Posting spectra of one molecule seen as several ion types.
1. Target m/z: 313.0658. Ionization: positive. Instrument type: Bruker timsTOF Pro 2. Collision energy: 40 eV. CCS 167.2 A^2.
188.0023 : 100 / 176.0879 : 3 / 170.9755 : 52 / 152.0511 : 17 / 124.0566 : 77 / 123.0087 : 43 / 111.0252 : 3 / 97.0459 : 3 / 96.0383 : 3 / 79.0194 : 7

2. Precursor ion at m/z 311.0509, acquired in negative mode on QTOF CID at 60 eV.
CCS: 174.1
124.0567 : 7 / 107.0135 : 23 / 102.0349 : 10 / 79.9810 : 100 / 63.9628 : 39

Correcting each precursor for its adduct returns 312.0585 from 313.0658 as [M+H]+, 312.0582 from 311.0509 as [M-H]-.
{"formula": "C13H13FN2O4S", "fragments": "from the [M+H]+ precursor, 188.0023 C6H6NO4S+; 170.9755 C6H3O4S+; 152.0511 C8H7FNO+; 124.0566 C7H7FN+; 97.0459 C6H6F+", "smiles": "Cc1oc(C(=O)N(C)c2ccc(F)cc2)cc1S(N)(=O)=O", "name": "N-(4-fluorophenyl)-N,5-dimethyl-4-sulfamoylfuran-2-carboxamide"}
